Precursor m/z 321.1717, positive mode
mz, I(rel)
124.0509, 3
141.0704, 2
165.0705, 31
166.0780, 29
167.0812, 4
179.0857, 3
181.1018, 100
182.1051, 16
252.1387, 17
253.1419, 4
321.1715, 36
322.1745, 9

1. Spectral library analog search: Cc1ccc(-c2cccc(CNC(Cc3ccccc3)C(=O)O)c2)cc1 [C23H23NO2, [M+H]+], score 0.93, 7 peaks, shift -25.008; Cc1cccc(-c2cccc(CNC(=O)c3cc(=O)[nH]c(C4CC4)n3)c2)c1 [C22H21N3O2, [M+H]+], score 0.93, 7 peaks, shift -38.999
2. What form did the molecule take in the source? [M+H]+
3. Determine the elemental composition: C19H20N4O
4. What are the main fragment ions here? 252.1387 C17H18NO+; 181.1018 C14H13+; 179.0857 C14H11+; 166.0780 C13H10+; 165.0705 C13H9+
5. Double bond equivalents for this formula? 12
6. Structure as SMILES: Cc1cccc(-c2cccc(CNC(=O)CCn3cncn3)c2)c1
7. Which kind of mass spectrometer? Bruker timsTOF Pro 2
8. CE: stepped 20/40/60 eV
9. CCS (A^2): 170.7
